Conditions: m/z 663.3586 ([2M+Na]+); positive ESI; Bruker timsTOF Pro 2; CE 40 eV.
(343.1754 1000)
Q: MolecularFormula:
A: C16H24N4O3
